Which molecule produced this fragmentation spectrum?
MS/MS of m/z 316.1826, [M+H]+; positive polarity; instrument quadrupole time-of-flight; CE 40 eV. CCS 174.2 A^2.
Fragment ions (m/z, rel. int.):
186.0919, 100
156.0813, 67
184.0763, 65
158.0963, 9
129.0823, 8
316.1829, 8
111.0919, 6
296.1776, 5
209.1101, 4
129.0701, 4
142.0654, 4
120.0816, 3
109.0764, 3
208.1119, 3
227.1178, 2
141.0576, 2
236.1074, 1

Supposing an [M+H]+ ion, M works out to 316.1826 - 1.0073 = 315.1753 Da.
10 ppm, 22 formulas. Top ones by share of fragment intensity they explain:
C10H24ClF2N7 +1.1 ppm, 65%
C18H22FN3O +2.0 ppm, 90%
C8H20F3N9O +3.3 ppm, 70%
C18H25N3S -5.1 ppm, 30%
C21H21N3 +5.6 ppm, 30%
Of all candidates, C18H22FN3O explains the product ions best (+2.0 ppm, RDBE 9).
Interpretation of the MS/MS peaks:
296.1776 C18H22N3O+, loss of hydrogen fluoride (FH)
186.0919 C12H12NO+, loss of C6H11FN2
184.0763 C12H10NO+, loss of C6H13FN2
158.0963 C11H12N+, loss of C7H11FN2O
156.0813 C11H10N+, loss of C7H13FN2O
142.0654 C10H8N+, loss of C8H15FN2O
129.0823 C6H10FN2+, loss of C12H13NO
111.0919 C6H11N2+, loss of C12H12FNO
109.0764 C6H9N2+, loss of C12H14FNO
Here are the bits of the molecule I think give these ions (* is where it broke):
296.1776 *C1(C)CNCCN(C(=O)c2cc3ccc(C)cc3nc2C)C1
186.0919 *C(=O)c1cc2ccc(C)cc2nc1C
184.0763 *C(=O)c1cc2ccc(C)cc2nc1C
158.0963 *c1cc2ccc(C)cc2nc1C
In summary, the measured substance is Cc1ccc2cc(C(=O)N3CCNCC(C)(F)C3)c(C)nc2c1, of composition C18H22FN3O.
